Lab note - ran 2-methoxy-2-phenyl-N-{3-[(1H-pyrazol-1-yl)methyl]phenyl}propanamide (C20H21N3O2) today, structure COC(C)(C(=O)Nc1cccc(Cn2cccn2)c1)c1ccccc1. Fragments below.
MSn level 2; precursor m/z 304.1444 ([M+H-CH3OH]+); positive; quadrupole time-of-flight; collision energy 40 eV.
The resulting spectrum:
-----
* 91.055 [122] "C7H7+"
* 130.066 [298] "C9H8N+"
* 132.045 [89] "C8H6NO+"
* 158.061 [543] "C10H8NO+"
* 177.070 [88]
* 178.078 [161]
* 191.085 [113]
* 193.089 [999] "C14H11N+"
* 194.096 [655] "C14H12N+"
* 207.105 [111] "C15H13N+"
* 208.112 [642] "C15H14N+"
* 217.090 [125] "C16H11N+"
* 218.096 [513] "C16H12N+"
* 219.103 [351] "C16H13N+"
* 220.076 [679] "C15H10NO+"
* 221.083 [441] "C15H11NO+"
-----
Collision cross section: 172.3
